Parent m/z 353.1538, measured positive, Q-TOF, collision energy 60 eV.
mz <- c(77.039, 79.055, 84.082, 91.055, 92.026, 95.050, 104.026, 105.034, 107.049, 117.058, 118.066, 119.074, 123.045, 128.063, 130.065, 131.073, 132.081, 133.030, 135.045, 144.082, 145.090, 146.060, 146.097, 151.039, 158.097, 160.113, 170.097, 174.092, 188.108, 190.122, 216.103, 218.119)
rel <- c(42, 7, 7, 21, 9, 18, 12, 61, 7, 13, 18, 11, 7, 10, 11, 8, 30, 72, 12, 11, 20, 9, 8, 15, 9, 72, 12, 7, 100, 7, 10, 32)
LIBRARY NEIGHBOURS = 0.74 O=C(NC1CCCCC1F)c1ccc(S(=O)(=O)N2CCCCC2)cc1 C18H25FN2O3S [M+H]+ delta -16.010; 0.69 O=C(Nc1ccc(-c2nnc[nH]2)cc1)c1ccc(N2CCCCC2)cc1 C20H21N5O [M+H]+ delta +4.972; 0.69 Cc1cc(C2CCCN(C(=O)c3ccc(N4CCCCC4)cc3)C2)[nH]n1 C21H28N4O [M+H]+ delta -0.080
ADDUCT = [M+H]+
NEUTRAL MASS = 352.1457
FORMULA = C17H24N2O4S
FRAGMENTS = 188.108 C12H14NO+; 160.113 C11H14N+; 133.030 C8H5O2+
SMILES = COc1ccc(C(=O)N2CCCCC2)cc1S(=O)(=O)N1CCCC1
